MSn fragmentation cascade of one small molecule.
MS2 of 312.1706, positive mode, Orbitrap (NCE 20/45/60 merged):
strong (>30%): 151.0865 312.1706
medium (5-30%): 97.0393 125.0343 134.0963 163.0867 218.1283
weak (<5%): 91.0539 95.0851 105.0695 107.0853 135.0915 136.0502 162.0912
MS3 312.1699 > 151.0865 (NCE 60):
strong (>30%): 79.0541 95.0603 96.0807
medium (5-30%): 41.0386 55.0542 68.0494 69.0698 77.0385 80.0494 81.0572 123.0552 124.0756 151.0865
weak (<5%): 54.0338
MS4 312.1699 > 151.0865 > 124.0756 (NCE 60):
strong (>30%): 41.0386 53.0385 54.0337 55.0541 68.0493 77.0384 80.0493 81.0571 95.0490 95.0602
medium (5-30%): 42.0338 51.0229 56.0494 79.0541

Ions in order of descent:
C18H22N3O2+ -(C10H11NO)-> C8H11N2O+ -(CHN)-> C7H10NO+
adduct: [M+H]+
formula: C18H21N3O2
smiles: C1CCc2c(ncn(CC(=O)Nc3cccc(C)c3C)c2=O)C1
name: N-(2,3-dimethylphenyl)-2-(4-oxo-3,4,5,6,7,8-hexahydroquinazolin-3-yl)acetamide
